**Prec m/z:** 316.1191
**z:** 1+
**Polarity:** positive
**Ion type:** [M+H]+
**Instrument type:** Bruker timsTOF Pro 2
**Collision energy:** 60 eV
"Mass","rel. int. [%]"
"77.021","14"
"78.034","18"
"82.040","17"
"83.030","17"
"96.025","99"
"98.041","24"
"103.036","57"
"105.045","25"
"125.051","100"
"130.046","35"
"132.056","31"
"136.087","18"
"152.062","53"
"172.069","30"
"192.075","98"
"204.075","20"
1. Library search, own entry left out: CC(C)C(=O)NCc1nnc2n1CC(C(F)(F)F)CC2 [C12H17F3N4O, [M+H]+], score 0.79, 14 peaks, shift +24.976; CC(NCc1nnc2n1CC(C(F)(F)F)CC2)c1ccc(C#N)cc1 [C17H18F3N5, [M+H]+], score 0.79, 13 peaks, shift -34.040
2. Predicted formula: C13H13F4N5
3. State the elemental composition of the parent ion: C13H14F4N5+
4. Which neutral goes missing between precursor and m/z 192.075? C6H5FN2
5. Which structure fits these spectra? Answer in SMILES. n1nc(CNc2cccc(F)n2)n2c1CCC(C(F)(F)F)C2
6. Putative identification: 6-fluoro-N-{[6-(trifluoromethyl)-5H,6H,7H,8H-[1,2,4]triazolo[4,3-a]pyridin-3-yl]methyl}pyridin-2-amine
